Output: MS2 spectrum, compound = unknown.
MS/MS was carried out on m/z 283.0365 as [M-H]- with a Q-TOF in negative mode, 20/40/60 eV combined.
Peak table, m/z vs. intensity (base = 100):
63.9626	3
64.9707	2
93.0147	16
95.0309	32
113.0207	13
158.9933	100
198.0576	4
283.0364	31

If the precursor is [M-H]-, then M = 283.0365 + 1.0073 = 284.0438 Da.
Elemental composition C12H10F2N2O2S (+2.4 ppm, RDBE 8), picked from 49 formulas within 10 ppm.
So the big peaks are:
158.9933 C6H4FO2S-, loss of C6H5FN2
113.0207 C6H3F2-, loss of C6H6N2O2S
93.0147 C6H2F-, loss of C6H7FN2O2S
63.9626 O2S-, loss of C12H9F2N2
Cleavage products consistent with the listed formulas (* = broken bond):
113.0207 *c1ccc(F)cc1F
Confirmed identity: 2,4-difluoro-N-[(pyridin-2-yl)methyl]benzene-1-sulfonamide, C12H10F2N2O2S, O=S(=O)(NCc1ccccn1)c1ccc(F)cc1F
